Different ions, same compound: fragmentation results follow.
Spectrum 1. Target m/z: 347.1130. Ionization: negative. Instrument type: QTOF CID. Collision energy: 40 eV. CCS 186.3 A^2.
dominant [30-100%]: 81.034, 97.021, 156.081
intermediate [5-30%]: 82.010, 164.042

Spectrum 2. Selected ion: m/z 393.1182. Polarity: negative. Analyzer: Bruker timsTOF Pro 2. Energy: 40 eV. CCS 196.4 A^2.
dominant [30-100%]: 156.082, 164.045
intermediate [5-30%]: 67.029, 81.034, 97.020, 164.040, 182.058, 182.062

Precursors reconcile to 348.1203 from 347.1130 as [M-H]-; 348.1200 from 393.1182 as [M+HCOO]-.
formula	C17H15F3N4O
fragments	from the [M+HCOO]- precursor, 164.045 C5H5F3N3-; 156.082 C11H10N-; 67.029 C3H3N2-
smiles	O=C(NCc1ccc2ccccc2c1)Nc1cnn(CC(F)(F)F)c1
